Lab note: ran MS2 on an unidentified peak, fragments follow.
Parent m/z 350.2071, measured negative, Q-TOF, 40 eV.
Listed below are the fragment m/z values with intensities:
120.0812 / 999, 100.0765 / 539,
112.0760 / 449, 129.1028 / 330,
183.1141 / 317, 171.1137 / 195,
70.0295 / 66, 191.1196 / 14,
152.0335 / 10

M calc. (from [M+HCOO]-): 350.2071 - 44.9982 = 305.2089 Da
Taking C17H27N3O2 from the 8 candidates at 10 ppm (-4.7 ppm error, RDBE 6).
Reading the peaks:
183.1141 C9H15N2O2-, loss of C9H13NO2
171.1137 C8H15N2O2-, loss of C10H13NO2
129.1028 C6H13N2O-, loss of C12H15NO3
120.0812 C8H10N-, loss of C10H18N2O4
112.0760 C6H10NO-, loss of C12H18N2O3
100.0765 C5H10NO-, loss of C13H18N2O3
70.0295 C3H4NO-, loss of C15H24N2O3
Substructures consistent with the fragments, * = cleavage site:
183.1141 *CCC(=O)NCCC(=O)NC(C)C
171.1137 *CC(=O)NCCC(=O)NC(C)C
129.1028 *NCCC(=O)NC(C)C
120.0812 *Nc1cc(C)cc(C)c1
Annotation: CC(C)NC(=O)CCNC(=O)CCNc1cc(C)cc(C)c1, C17H27N3O2
